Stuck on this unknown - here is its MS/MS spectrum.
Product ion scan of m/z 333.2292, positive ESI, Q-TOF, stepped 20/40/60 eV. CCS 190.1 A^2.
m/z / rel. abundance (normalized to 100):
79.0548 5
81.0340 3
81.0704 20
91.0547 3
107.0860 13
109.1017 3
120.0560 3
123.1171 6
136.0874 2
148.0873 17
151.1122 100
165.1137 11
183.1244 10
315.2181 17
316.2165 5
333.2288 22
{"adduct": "[M+H]+", "formula": "C18H28N4O2", "smiles": "CC1(C)CCC(=CC(=O)NCC2CC(c3nnc[nH]3)CC2O)CC1"}
